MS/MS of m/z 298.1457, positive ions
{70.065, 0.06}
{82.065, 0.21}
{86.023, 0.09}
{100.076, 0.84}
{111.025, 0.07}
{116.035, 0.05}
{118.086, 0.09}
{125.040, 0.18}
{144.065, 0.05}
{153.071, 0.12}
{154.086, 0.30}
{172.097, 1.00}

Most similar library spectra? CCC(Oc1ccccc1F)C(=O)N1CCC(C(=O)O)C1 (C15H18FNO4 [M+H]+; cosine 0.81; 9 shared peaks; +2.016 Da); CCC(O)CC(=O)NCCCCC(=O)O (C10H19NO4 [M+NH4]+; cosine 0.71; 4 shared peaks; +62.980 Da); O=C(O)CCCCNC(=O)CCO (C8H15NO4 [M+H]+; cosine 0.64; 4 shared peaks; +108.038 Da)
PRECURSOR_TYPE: [M+H]+
Empirical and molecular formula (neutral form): C15H20FNO4
Which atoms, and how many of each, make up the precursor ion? C15H21FNO4+
Do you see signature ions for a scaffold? 70.065 = pyrrolinium (proline/pyrrolidine immonium)
Notes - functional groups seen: amide; alcohol; benzene ring; pyrrolidine; aryl fluoride
Can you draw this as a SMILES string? CCC(Oc1ccccc1F)C(=O)N1CCC(O)(CO)C1
Instrument: Bruker timsTOF Pro 2
Collision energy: 40 eV
CCS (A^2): 165.7
